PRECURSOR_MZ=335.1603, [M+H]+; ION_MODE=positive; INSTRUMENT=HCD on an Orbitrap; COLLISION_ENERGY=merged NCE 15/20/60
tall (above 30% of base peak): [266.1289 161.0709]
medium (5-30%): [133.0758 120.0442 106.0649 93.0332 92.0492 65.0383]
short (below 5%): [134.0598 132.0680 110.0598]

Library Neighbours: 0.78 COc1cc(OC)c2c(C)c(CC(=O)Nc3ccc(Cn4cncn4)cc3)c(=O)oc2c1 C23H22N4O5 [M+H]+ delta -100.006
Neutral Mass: 334.1542
Candidate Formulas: C9H24ClFN6O4 (-0.4 ppm), C13H26F3O4P (+2.8 ppm), C18H18N6O (-3.5 ppm), C20H21F3O (-4.3 ppm), C12H22F4N2O4 (+4.3 ppm); 25 CHNOPSFCl formulas within 5 ppm
Formula: C18H18N6O
Fragments: 266.1289 C16H16N3O+, 161.0709 C9H9N2O+, 133.0758 C8H9N2+
Smiles: Cc1ncc(C(=O)Nc2ccc(Cn3cncn3)cc2)c(C2CC2)n1
